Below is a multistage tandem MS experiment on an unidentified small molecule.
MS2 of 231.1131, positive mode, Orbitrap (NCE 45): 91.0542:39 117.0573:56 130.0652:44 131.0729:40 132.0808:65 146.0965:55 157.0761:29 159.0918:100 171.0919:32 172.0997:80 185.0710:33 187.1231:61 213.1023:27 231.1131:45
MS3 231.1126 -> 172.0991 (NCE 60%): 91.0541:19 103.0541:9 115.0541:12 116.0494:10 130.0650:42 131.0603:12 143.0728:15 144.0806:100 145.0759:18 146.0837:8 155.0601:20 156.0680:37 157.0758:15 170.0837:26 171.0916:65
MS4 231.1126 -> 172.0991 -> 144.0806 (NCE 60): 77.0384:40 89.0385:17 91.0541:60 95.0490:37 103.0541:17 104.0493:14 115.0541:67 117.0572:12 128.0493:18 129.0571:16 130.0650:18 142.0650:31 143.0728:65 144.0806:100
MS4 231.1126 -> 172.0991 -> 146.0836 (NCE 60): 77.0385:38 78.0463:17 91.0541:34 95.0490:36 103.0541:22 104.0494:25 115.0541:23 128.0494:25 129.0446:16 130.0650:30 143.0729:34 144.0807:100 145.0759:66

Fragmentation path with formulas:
C13H15N2O2+ -(C2H3O2)-> C11H12N2+ -(CH2N)-> C10H10N+
C13H15N2O2+ -(C2H3O2)-> C11H12N2+ -(C2H2)-> C9H10N2+
adduct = [M+H]+
formula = C13H14N2O2
smiles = CCc1c(C(=O)O)cnn1-c1ccc(C)cc1
